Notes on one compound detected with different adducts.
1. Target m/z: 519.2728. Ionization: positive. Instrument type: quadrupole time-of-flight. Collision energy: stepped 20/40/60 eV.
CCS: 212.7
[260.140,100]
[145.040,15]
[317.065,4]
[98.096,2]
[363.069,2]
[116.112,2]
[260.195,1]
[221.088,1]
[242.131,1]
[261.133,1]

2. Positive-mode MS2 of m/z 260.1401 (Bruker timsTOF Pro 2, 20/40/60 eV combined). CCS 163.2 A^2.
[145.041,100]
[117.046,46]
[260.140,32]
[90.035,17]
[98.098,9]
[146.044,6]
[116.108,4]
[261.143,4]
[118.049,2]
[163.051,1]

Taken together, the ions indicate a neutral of 259.1328 from 519.2728 as [2M+H]+; 259.1328 from 260.1401 as [M+H]+.
Q: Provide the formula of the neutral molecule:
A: C14H17N3O2
Q: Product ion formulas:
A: from the [2M+H]+ precursor, 260.140 C14H18N3O2+; 145.040 C8H5N2O+
Q: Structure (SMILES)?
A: CC1C(O)CCCN1C(=O)c1cc2cccnc2[nH]1
